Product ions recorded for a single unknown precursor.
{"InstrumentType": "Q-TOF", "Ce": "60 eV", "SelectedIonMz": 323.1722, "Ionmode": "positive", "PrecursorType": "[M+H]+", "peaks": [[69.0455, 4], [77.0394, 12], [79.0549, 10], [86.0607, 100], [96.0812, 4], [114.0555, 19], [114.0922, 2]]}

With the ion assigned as [M+H]+, the free molecule has mass 323.1722 - 1.0073 = 322.1649.
Accurate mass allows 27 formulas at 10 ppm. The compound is C15H22N4O4 (+2.5 ppm, 7 rings plus double bonds).
Fragments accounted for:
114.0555 C5H8NO2+, loss of C10H15N3O2
96.0812 C6H10N+, loss of C9H13N3O4
86.0607 C4H8NO+, loss of C11H15N3O3
79.0549 C6H7+, loss of C9H16N4O4
77.0394 C6H5+, loss of C9H18N4O4
Fragment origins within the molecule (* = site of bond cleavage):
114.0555 *CN1CCOCC1=O
Best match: O=C(CN1CCOCC1=O)NC1CC(Cn2cccn2)CC1O [C15H22N4O4]
